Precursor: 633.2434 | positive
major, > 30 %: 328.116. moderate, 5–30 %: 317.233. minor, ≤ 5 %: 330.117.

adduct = [2M+Na]+
neutral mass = 305.1263
formula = C16H19NO5
instrument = Bruker timsTOF Pro 2
collision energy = 20/40/60 eV combined
ccs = 241.0
